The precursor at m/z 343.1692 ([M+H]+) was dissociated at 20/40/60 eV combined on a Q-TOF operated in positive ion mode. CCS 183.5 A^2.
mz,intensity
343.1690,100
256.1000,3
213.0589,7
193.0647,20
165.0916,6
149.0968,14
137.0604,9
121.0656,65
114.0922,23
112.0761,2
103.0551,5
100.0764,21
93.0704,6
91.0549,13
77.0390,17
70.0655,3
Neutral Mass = 342.1613
Formula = C16H26N2O4S
Diagnostic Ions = 100.0764 = methylene-morpholinium, 77.0390 = phenyl
Groups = tertiary amine; sulfonamide; benzene ring; morpholine
Smiles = CCOc1cc(C)c(S(=O)(=O)NCCN2CCOCC2)cc1C
